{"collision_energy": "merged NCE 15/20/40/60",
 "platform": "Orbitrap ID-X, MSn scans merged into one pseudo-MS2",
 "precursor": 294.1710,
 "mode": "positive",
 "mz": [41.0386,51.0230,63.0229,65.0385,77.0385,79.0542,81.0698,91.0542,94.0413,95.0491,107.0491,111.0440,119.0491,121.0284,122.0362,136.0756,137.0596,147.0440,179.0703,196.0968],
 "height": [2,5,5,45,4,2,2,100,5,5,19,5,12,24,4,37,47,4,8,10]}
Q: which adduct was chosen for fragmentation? [M+H]+
Identify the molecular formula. C16H23NO4
Hallmark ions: 136.0756 = tyrosine immonium; 107.0491 = hydroxybenzyl; 91.0542 = benzyl/tropylium
Key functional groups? ester; amide; phenol; methoxy; benzene ring
What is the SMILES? CCCCCC(=O)NC(Cc1ccc(O)cc1)C(=O)OC
Compound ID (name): Defensamide
